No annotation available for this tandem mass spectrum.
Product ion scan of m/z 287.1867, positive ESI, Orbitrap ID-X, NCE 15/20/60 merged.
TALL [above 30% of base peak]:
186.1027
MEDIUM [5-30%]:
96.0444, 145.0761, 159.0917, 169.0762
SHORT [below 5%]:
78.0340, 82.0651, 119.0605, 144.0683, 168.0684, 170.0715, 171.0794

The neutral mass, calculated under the [M+H]+ assumption, is 287.1867 - 1.0073 = 286.1794 Da.
How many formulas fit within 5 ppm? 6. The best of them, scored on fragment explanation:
C16H22N4O +0.2 ppm, 100%
C13H23FN4O2 -3.8 ppm, 13%
C11H22F4N4 +4.8 ppm, 1%
Going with C16H22N4O here - most fragments fit it, +0.2 ppm off, RDBE 8.
Fragment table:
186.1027 C11H12N3+, loss of C5H11NO
170.0715 C10H8N3+, loss of C6H15NO
169.0762 C11H9N2+, loss of C5H14N2O
168.0684 C11H8N2+, loss of C5H15N2O
159.0917 C10H11N2+, loss of C6H12N2O
145.0761 C9H9N2+, loss of C7H14N2O
78.0340 C5H4N+, loss of C11H19N3O
The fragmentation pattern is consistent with C1COC(CNCc2c(C)nn(-c3ccccn3)c2C)C1, formula C16H22N4O.
